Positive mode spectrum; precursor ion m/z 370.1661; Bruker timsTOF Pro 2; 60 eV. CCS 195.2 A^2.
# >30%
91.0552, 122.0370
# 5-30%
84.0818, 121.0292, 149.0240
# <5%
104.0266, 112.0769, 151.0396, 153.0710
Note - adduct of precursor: [M+H]+. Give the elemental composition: C21H23NO5. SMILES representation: COc1cc(C(=O)N2CCC(C)(C(=O)O)C2)ccc1OCc1ccccc1.
